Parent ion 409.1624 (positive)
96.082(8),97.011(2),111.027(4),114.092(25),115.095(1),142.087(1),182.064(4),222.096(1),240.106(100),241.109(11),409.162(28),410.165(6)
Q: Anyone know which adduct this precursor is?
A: [M+H]+
Q: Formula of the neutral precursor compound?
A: C20H28N2O3S2
Q: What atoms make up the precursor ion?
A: C20H29N2O3S2+
Q: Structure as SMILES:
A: c1cc(C2CN(CCC(O)CN3CCOC(c4ccsc4)C3)CCO2)cs1
Q: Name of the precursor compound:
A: 1,4-bis[2-(thiophen-3-yl)morpholin-4-yl]butan-2-ol
Q: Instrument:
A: Bruker timsTOF Pro 2
Q: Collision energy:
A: stepped 20/40/60 eV
Q: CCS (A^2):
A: 203.6
